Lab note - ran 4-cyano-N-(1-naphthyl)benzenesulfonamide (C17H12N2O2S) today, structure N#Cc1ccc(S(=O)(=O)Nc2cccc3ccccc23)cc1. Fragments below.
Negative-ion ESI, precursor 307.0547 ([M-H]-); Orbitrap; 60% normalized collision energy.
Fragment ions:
57.9751 0.33; 102.0344 0.19 <C7H4N->; 118.0294 0.50; 140.0502 0.16 <C10H6N->; 141.0581 0.25 <C10H7N->; 142.0658 0.47 <C10H8N->; 241.0771 1.00; 243.0928 0.41
